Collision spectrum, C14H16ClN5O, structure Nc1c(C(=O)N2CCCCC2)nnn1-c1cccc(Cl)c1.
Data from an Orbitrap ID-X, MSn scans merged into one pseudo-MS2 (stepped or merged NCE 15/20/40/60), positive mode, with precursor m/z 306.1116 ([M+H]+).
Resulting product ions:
S (above 30% of base peak) | 69.0697; 86.0962; 112.0755; 165.0214; 193.0163; 195.0319; 278.1056
M (5-30%) | 41.0386; 84.0806; 122.9995; 132.0682; 138.0104; 178.0056; 196.0161; 235.0997; 306.1116
